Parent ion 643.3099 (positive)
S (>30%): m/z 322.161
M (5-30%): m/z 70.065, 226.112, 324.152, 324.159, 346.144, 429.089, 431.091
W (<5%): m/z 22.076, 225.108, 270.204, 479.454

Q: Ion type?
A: [2M+H]+
Q: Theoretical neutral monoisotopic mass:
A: 321.1511
Q: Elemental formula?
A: C16H23N3O2S
Q: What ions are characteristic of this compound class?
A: 70.065 = pyrrolinium (proline/pyrrolidine immonium)
Q: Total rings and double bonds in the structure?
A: 7
Q: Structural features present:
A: amide, secondary amine, piperidine, pyrrolidine, thiophene
Q: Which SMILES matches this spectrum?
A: O=C(NCC1CCCN(C(=O)c2ccsc2)C1)C1CCCN1
Q: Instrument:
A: Bruker timsTOF Pro 2
Q: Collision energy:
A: 20/40/60 eV combined
Q: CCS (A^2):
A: 236.0
